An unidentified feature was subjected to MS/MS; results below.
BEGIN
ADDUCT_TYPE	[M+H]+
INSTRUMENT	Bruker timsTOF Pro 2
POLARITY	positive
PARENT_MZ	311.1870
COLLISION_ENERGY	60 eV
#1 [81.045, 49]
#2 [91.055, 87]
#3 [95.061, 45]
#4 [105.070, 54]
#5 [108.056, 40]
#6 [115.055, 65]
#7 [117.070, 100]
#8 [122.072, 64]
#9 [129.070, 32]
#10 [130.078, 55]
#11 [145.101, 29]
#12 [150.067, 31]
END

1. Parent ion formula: C18H23N4O+
2. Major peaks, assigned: 117.070 C9H9+, 115.055 C9H7+, 91.055 C7H7+
3. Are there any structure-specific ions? 91.055 = benzyl/tropylium
4. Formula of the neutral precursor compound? C18H22N4O
5. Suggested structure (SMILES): c1nccnc1N(C)CC(=O)NC1CCCCc2ccccc21
